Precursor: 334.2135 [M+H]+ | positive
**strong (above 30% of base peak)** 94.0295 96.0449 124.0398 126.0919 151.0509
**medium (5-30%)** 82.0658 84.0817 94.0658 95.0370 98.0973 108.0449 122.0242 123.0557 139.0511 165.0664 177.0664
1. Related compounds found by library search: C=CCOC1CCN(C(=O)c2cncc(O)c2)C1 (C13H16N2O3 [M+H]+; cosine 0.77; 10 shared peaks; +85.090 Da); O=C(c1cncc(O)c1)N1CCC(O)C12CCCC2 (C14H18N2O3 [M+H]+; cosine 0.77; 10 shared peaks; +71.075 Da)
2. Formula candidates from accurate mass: C18H27N3O3 (+2.9 ppm), C18H27F4N (-5.2 ppm), C15H31N3O3S (-7.2 ppm); 18 CHNOPSFCl formulas within 10 ppm
3. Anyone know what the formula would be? C18H27N3O3
4. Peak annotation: 151.0509 C7H7N2O2+; 124.0398 C6H6NO2+; 96.0449 C5H6NO+
5. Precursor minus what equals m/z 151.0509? C11H21NO
6. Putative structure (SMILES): CC(C)Oc1cncc(C(=O)N2CCC(N3CCOCC3)C2C)c1
7. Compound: 4-[(2R,3R)-2-methyl-1-[5-(propan-2-yloxy)pyridine-3-carbonyl]pyrrolidin-3-yl]morpholine
8. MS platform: Bruker timsTOF Pro 2
9. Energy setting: 60 eV
10. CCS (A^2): 192.7
